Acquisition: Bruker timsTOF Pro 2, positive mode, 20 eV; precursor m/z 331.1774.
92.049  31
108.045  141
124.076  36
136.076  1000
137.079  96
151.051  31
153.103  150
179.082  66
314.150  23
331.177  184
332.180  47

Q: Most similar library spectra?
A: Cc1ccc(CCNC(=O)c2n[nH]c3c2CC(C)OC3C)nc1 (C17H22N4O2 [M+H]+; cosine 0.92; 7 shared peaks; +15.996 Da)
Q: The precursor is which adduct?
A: [M+H]+
Q: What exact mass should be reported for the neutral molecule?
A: 330.1692
Q: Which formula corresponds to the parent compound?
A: C17H22N4O3
Q: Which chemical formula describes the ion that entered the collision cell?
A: C17H23N4O3+
Q: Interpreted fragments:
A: 153.103 C8H13N2O+, 136.076 C8H10NO+, 108.045 C6H6NO+
Q: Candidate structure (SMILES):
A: CCOc1ncccc1CNC(=O)N1CCCC1c1cc(C)no1
